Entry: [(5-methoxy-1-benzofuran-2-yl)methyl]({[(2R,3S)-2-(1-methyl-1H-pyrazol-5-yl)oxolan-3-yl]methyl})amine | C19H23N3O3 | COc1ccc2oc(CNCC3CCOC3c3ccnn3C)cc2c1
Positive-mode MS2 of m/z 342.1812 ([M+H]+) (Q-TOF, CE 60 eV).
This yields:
>30%: 118.0417 146.0368 161.0603. 5-30%: 83.0606 89.0389 90.0463 95.0607 103.0547 131.0496 137.0713 151.0872. <5%: 77.0387 79.0544 91.0539 105.0704 121.0650 133.0646.
Ion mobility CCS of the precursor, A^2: 173.4
